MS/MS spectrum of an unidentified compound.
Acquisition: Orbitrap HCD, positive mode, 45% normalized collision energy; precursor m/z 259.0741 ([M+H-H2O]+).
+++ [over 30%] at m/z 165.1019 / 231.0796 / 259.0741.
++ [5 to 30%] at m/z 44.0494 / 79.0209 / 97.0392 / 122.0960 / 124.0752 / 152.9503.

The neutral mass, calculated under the [M+H-H2O]+ assumption, is 259.0741 + 17.0033 = 276.0774 Da.
Q: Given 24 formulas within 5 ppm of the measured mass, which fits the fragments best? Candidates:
C12H13N4O2P -0.8 ppm, 45%
C10H16N2O5S -2.2 ppm, 89%
C9H14FN4O3P -5.0 ppm, 83%
The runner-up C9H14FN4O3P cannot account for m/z 79.0209, which C10H16N2O5S explains as C2H7OS+.
Top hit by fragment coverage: C10H16N2O5S [-2.2 ppm, RDBE 4]
Fragment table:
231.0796 C9H15N2O3S+, loss of carbon monoxide (CO)
165.1019 C9H13N2O+, loss of CH2O3S
122.0960 C8H12N+, loss of C2H3NO4S
97.0392 C4H5N2O+, loss of C6H10O3S
79.0209 C2H7OS+, loss of C8H8N2O3
Likely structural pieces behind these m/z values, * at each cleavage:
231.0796 *CCCCC1C2NC(=O)NC2CS1(=O)=O
97.0392 *CC1NC(=O)NC1*
Which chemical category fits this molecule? Organoheterocyclic compounds / Biotin and derivatives
Verdict: Biotin sulfone, formula C10H16N2O5S, SMILES O=C(O)CCCCC1C2NC(=O)NC2CS1(=O)=O.
